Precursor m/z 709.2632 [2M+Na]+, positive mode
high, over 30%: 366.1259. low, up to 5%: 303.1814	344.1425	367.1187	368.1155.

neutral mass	343.1366
formula	C15H22FN3O3S
fragments	366.1259 C15H22FN3NaO3S+
instrument	Bruker timsTOF Pro 2
collision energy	20 eV
ccs	249.2
